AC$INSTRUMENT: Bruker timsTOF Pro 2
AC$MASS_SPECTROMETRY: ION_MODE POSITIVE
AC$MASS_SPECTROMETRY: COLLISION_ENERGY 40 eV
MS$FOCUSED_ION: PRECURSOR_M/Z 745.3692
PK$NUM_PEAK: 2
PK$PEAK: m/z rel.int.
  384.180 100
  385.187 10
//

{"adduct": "[2M+Na]+", "formula": "C21H23N5O", "fragments": "384.180 C21H23N5NaO+"}
